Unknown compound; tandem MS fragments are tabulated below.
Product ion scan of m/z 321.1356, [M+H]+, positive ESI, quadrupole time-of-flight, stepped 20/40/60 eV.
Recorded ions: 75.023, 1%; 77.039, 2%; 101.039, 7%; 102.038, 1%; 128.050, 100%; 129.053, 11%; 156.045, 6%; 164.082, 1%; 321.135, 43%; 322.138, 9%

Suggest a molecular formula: C18H16N4O2
Resolved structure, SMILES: C1CN(C(=O)c2ccc3ccccc3n2)Cc2ncn(C)c(=O)c21
